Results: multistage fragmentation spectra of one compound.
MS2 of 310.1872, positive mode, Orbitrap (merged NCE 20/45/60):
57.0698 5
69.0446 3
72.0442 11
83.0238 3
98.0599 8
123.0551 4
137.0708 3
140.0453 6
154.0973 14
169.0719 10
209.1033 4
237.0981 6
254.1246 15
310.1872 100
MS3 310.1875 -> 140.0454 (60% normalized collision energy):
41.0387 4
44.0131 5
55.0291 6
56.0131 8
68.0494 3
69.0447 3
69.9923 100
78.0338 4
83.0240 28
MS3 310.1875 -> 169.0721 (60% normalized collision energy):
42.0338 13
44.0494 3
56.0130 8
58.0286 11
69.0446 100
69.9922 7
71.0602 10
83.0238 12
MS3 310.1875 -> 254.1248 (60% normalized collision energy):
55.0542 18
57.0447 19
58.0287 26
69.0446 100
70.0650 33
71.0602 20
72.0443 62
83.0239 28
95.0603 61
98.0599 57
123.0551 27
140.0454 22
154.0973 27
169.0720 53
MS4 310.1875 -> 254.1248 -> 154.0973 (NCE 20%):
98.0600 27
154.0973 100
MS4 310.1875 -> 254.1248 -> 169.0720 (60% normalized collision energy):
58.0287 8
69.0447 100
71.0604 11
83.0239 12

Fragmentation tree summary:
C14H24N5O3+ -(C9H18N2O)-> C5H6N3O2+
C14H24N5O3+ -(C8H15NO)-> C6H9N4O2+
C14H24N5O3+ -(C4H8)-> C10H16N5O3+ -(C4H7NO)-> C6H9N4O2+
- In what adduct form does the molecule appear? [M+H]+
- State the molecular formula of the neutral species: C14H23N5O3
- Deduced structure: C1CC(C(=O)NC(C)(C)C)CN1c1nc(OC)nc(OC)n1
- Library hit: N-tert-butyl-1-(4,6-dimethoxy-1,3,5-triazin-2-yl)pyrrolidine-3-carboxamide
